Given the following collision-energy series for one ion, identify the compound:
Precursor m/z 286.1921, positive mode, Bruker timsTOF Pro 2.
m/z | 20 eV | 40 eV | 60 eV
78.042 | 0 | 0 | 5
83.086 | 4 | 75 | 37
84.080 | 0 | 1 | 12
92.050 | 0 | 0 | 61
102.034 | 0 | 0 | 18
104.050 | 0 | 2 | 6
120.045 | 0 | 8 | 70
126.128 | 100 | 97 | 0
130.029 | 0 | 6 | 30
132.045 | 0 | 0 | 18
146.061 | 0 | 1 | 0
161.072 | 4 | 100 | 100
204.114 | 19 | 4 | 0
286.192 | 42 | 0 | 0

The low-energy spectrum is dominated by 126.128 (C8H16N+), the high-energy spectrum by 161.072 (C9H9N2O+).
{"adduct": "[M+H]+", "fragments": "204.114 C11H14N3O+; 161.072 C9H9N2O+; 130.029 C8H4NO+; 126.128 C8H16N+; 84.080 C5H10N+; 83.086 C6H11+", "formula": "C17H23N3O", "smiles": "C(C)(C1CCC1)N(C)Cc1nc2ccccc2c(=O)n1C"}
